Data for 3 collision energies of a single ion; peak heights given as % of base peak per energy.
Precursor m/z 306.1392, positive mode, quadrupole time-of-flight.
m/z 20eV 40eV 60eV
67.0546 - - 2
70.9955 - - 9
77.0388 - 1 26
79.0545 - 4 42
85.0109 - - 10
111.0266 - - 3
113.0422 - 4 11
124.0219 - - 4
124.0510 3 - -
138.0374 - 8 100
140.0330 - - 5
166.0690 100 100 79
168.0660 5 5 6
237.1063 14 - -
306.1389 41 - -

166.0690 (C9H12NS+) is most intense at low collision energy but is overtaken by 138.0374 (C7H8NS+) at high collision energy.
Question: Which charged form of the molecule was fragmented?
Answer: [M+H]+
Question: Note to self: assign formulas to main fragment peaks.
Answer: 237.1063 C12H17N2OS+; 166.0690 C9H12NS+; 138.0374 C7H8NS+
Question: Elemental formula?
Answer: C14H19N5OS
Question: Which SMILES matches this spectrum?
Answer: O=C(CCn1cncn1)NC(C)c1nc2c(s1)CCCC2
Question: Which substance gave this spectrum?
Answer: N-[1-(4,5,6,7-tetrahydro-1,3-benzothiazol-2-yl)ethyl]-3-(1H-1,2,4-triazol-1-yl)propanamide
